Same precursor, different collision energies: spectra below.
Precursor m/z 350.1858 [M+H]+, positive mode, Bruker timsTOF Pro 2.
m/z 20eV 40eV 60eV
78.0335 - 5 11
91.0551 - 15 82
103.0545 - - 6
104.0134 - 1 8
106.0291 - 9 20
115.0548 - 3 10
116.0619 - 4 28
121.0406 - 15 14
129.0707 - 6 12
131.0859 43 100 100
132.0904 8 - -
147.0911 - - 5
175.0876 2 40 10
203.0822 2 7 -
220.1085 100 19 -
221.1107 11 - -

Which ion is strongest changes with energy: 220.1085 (C11H14N3O2+) at the low end, 131.0859 (C10H11+) at the high end.
- Which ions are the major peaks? 220.1085 C11H14N3O2+; 175.0876 C10H11N2O+; 131.0859 C10H11+; 129.0707 C10H9+; 121.0406 C6H5N2O+; 116.0619 C9H8+; 115.0548 C9H7+; 106.0291 C6H4NO+
- What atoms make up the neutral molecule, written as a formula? C21H23N3O2
- Putative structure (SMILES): O=C(NC1CCCc2ccccc21)c1cccc(C(=O)N2CCCC2)n1
